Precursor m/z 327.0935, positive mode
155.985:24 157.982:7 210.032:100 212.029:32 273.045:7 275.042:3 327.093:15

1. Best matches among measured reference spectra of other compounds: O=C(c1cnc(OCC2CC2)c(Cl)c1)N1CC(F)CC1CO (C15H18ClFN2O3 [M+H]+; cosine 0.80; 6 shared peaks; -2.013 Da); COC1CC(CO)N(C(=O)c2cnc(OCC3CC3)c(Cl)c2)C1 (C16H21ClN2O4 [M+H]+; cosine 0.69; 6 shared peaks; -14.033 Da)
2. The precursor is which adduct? [M+H]+
3. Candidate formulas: C15H19ClN2O2S (+2.0 ppm), C11H17F2N2O5P (+5.9 ppm), C10H13F3N4O5 (+7.4 ppm), C12H15ClN6O3 (-9.8 ppm); 82 CHNOPSFCl formulas within 10 ppm
4. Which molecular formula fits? C15H19ClN2O2S
5. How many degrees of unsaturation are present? 7
6. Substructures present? amide; thioether; pyridine; aryl chloride
7. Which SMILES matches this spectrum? O=C(c1cnc(OCC2CC2)c(Cl)c1)N1CCCSCC1
8. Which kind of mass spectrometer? Bruker timsTOF Pro 2
9. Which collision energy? 20 eV
10. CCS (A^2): 180.6
